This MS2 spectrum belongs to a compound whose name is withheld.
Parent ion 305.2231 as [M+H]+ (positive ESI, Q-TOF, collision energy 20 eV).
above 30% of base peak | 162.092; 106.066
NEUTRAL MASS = 304.2151
PRECURSOR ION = C18H29N2O2+
FRAGMENTS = 162.092 C10H12NO+; 106.066 C7H8N+
FORMULA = C18H28N2O2
RDBE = 6
SMILES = CCNC(=O)c1ccc(CNC2CC(C)(C)OC2(C)C)cc1
NAME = N-ethyl-4-{[(2,2,5,5-tetramethyloxolan-3-yl)amino]methyl}benzamide
